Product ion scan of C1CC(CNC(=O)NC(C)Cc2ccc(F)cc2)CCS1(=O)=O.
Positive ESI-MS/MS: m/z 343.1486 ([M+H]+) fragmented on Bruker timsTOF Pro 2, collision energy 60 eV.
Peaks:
strong (>30%): 109.045 81.070 79.055
medium (5-30%): 147.048 77.039 83.029
CCS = 174.4
